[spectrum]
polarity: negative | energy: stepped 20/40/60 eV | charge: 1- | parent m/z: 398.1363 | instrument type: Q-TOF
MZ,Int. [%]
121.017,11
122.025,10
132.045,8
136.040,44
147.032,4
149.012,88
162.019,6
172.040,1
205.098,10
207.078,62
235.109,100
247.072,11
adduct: [M-H]-
neutral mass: 399.1430
formula: C20H21N3O6
precursor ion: C20H20N3O6-
fragments: 247.072 C12H11N2O4-; 235.109 C12H15N2O3-; 207.078 C10H11N2O3-; 205.098 C11H13N2O2-; 149.012 C7H3NO3-; 136.040 C7H6NO2-; 122.025 C6H4NO2-; 121.017 C6H3NO2-
name: N-(2,3-dihydro-1,4-benzodioxin-6-yl)-2-[N-ethyl-2-(2-nitrophenyl)acetamido]acetamide
smiles: c12cc(NC(=O)CN(CC)C(=O)Cc3ccccc3[N+](=O)[O-])ccc1OCCO2
